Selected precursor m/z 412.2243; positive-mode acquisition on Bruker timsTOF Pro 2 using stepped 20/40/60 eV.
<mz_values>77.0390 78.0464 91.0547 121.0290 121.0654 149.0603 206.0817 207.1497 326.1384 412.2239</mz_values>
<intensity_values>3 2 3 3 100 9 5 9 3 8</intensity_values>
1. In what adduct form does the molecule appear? [M+H]+
2. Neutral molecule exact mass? 411.2158
3. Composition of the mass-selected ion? C23H30N3O4+
4. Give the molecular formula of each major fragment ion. 207.1497 C12H19N2O+; 149.0603 C9H9O2+; 121.0654 C8H9O+
5. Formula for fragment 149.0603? C9H9O2+
6. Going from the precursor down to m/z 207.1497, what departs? C11H11NO3
7. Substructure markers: 121.0654 = methoxybenzyl; 91.0547 = benzyl/tropylium; 77.0390 = phenyl
8. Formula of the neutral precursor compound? C23H29N3O4
9. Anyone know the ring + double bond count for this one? 11
10. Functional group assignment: amide, methoxy, tertiary amine, benzene ring, piperazine
11. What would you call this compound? 2-ethoxy-N-(2-{4-[(4-methoxyphenyl)methyl]piperazin-1-yl}-2-oxoethyl)benzamide
12. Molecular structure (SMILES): CCOc1ccccc1C(=O)NCC(=O)N1CCN(Cc2ccc(OC)cc2)CC1
